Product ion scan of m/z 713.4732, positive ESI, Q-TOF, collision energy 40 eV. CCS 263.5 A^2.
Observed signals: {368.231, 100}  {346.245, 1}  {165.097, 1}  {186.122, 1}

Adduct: [2M+Na]+
Formula: C20H31N3O2
Precursor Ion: C40H62N6NaO4+
Fragments: 368.231 C20H31N3NaO2+
Groups: amide; urea; benzene ring; piperidine
Smiles: Cc1ccccc1C(NC(=O)N1CCC(CC(N)=O)CC1)C(C)(C)C
